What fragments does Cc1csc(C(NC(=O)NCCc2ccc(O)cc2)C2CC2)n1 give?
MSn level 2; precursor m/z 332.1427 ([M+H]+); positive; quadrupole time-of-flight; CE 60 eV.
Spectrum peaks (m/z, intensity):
72.0030; 4.0 / 73.0112; 4.7 / 80.0499; 4.0 / 112.0218; 21.0 / 113.0291; 10.6 / 118.0658; 7.1 / 119.0731; 7.3 / 136.0217; 6.1 / 137.0299; 100.0 / 150.0378; 53.2 / 152.0533; 41.3.
